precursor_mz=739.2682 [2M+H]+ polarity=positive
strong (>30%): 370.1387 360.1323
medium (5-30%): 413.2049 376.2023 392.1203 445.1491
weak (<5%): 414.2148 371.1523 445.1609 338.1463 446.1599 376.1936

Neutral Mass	369.1300
Formula	C17H18F3N3O3
Instrument	Bruker timsTOF Pro 2
Collision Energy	20 eV
Ccs	266.6
